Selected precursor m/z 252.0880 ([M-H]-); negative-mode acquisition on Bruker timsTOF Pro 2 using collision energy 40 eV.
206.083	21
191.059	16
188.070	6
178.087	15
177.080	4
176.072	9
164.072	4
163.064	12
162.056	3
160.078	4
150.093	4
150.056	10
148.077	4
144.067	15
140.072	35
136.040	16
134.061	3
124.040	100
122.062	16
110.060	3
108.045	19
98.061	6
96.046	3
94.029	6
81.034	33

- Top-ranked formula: C12H15NO5
- Which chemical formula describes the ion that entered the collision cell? C12H14NO5-
- Determine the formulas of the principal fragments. 206.083 C11H12NO3-; 191.059 C10H9NO3-; 140.072 C7H10NO2-; 136.040 C7H6NO2-; 124.040 C6H6NO2-; 122.062 C7H8NO-; 108.045 C6H6NO-; 81.034 C5H5O-
- Best-matching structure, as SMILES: Cc1occc1C(=O)N1CCCC(O)(C(=O)O)C1
